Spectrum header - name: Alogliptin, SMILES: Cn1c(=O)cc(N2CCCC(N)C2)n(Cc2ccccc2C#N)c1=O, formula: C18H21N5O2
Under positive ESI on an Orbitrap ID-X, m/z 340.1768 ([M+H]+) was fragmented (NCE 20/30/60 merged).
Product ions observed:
Tall [over 30%] | 340.1764; 323.1502; 116.0492
Medium [5 to 30%] | 266.1284; 208.1079; 207.1002; 194.0922; 134.0597; 89.0382; 84.0805
Short [up to 5%] | 206.0924; 151.0864; 83.0727; 82.0648
